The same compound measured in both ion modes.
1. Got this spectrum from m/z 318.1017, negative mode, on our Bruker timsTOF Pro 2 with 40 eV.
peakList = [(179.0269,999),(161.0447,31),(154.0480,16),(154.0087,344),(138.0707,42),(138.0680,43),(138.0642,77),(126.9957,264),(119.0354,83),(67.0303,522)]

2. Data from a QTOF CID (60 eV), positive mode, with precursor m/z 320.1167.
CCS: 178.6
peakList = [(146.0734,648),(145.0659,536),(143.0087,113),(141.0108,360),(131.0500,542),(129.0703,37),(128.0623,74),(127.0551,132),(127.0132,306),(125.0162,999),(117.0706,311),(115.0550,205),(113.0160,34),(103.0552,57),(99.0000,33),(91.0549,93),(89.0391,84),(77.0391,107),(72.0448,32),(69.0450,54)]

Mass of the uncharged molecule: 319.1090 from 318.1017 as [M-H]-; 319.1094 from 320.1167 as [M+H]+.
1. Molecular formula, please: C16H18ClN3O2
2. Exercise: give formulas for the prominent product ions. from the [M+H]+ precursor, 145.0659 C10H9O+; 141.0108 C7H6ClO+; 131.0500 C9H7O+; 125.0162 C7H6Cl+; 117.0706 C9H9+
3. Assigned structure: O=C(CCn1cccn1)NC1CCCOc2cc(Cl)ccc21
